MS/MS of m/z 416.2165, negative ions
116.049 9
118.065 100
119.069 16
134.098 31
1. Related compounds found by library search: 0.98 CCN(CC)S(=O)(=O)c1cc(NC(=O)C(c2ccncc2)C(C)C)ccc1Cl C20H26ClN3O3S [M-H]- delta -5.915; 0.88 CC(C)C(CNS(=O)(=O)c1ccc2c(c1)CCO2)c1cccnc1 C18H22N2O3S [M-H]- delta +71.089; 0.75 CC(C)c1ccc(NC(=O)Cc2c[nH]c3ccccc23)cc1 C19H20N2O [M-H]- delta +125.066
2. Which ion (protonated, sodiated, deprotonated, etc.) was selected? [M+HCOO]-
3. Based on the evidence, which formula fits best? C19H28F3N3O
4. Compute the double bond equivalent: 6
5. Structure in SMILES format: CC(C)C(C(=O)NCCC1CCN(CC(F)(F)F)CC1)c1cccnc1
6. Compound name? 3-methyl-2-(pyridin-3-yl)-N-{2-[1-(2,2,2-trifluoroethyl)piperidin-4-yl]ethyl}butanamide
7. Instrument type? Bruker timsTOF Pro 2
8. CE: 60 eV
9. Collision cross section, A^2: 197.4
